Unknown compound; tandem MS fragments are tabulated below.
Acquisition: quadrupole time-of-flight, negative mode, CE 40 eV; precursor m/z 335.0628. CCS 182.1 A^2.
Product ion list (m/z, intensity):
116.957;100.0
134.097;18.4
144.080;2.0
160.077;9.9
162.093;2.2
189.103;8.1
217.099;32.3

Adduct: [M-H]-
Formula: C16H17ClN2O2S
Smiles: C(=O)(NCC(=O)Nc1c(C)cc(C)cc1C)c1cc(Cl)cs1
